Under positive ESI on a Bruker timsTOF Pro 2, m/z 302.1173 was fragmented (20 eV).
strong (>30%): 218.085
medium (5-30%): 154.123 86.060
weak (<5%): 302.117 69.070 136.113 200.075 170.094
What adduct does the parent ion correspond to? [M+H]+. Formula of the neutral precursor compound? C12H19N3O4S. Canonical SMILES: Cc1noc(C2CC(O)CN2S(=O)(=O)CCC2CC2)n1.
